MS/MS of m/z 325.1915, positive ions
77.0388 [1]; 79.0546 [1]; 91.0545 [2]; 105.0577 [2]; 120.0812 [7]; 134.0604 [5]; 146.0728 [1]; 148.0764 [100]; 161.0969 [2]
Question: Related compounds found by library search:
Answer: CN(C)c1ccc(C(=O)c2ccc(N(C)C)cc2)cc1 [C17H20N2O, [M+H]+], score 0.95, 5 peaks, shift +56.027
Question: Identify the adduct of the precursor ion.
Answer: [M+H]+
Question: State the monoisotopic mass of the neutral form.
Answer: 324.1838
Question: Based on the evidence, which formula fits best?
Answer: C20H24N2O2
Question: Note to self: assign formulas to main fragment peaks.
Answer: 148.0764 C9H10NO+; 134.0604 C8H8NO+; 120.0812 C8H10N+
Question: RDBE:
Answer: 10
Question: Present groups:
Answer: amide; methoxy; aniline nitrogen; benzene ring; pyrrolidine
Question: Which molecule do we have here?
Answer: 4-[2-(4-methoxyphenyl)pyrrolidine-1-carbonyl]-N,N-dimethylaniline
Question: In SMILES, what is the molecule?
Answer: COc1ccc(C2CCCN2C(=O)c2ccc(N(C)C)cc2)cc1
Question: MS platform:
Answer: Bruker timsTOF Pro 2
Question: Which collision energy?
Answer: 40 eV
Question: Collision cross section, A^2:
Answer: 182.3
